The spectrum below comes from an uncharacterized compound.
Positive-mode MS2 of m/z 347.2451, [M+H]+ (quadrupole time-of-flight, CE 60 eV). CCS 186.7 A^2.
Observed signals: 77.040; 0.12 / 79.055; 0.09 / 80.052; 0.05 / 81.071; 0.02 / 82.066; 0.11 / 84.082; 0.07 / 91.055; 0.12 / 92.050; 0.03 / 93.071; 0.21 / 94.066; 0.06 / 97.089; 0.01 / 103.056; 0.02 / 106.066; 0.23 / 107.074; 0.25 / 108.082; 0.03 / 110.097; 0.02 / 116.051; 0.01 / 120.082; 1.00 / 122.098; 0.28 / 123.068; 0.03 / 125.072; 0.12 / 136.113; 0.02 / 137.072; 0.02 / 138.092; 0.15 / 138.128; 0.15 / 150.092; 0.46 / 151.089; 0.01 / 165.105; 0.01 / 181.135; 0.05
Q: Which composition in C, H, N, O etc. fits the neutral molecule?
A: C19H30N4O2
Q: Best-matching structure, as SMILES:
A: C=C(C)CN1CCC(NC(=O)NCc2c(C)cc(C)nc2OC)CC1
